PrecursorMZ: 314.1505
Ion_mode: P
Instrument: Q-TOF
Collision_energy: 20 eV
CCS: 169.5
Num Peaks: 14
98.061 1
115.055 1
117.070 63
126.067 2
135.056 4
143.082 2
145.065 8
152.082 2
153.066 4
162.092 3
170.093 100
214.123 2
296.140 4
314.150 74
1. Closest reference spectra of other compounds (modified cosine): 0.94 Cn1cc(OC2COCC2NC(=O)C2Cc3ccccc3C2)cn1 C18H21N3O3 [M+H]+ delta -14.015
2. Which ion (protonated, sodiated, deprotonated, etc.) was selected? [M+H]+
3. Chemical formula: C17H19N3O3
4. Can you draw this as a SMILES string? O=C(NC1COCC1Oc1cn[nH]c1)C1Cc2ccccc2C1
5. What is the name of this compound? N-[(3S,4S)-4-(1H-pyrazol-4-yloxy)oxolan-3-yl]-2,3-dihydro-1H-indene-2-carboxamide
